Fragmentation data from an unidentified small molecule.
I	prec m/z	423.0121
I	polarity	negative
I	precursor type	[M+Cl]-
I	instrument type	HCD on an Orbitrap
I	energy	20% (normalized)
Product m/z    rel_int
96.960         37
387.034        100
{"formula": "C18H17BrN2O3", "smiles": "O=C(Nc1ccc2c(c1)N(C(=O)C1CC1)CCC2)c1ccc(Br)o1"}
